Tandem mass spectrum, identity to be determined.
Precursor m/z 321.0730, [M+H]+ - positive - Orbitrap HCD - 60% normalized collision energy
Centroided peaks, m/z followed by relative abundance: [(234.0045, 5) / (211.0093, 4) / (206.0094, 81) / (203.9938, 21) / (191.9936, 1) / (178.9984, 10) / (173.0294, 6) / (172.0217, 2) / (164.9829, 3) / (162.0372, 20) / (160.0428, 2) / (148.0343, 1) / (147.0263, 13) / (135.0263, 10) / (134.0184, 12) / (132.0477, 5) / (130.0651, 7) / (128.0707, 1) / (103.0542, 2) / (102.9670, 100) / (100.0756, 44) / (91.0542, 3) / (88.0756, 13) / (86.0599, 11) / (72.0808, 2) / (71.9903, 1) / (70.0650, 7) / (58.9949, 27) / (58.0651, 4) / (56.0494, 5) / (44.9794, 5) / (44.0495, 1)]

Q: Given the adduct [M+H]+, what is the neutral mass? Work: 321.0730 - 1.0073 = 320.0657 Da.
Candidate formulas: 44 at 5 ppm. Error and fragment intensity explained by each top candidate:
C7H18ClFN6OS2 +0.4 ppm, 73%
C15H16N2O2S2 +1.3 ppm, 99%
C12H17FN2O3S2 -2.3 ppm, 73%
In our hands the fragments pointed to C15H16N2O2S2: +1.3 ppm, RDBE 9.
Diagnostic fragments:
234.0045 C11H8NOS2+, loss of morpholine (C4H9NO)
206.0094 C10H8NS2+, loss of C5H9NO2
203.9938 C10H6NS2+, loss of C5H11NO2
162.0372 C9H8NS+, loss of C6H9NO2S
100.0756 C5H10NO+, loss of C10H7NOS2; methylene-morpholinium
88.0756 C4H10NO+, loss of C11H7NOS2
86.0599 C4H8NO+, loss of C11H9NOS2
70.0650 C4H8N+, loss of C11H9NO2S2
58.9949 C2H3S+, loss of C13H14N2O2S
Fragment-to-structure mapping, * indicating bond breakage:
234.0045 *C(=O)CSc1nc(-c2ccccc2)cs1
206.0094 *CSc1nc(-c2ccccc2)cs1
203.9938 *CSc1nc(-c2ccccc2)cs1
162.0372 *c1nc(-c2ccccc2)cs1
Our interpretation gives 2-(4-morpholinyl)-2-oxoethyl 4-phenyl-1,3-thiazol-2-yl sulfide (C15H16N2O2S2): O=C(CSc1nc(-c2ccccc2)cs1)N1CCOCC1
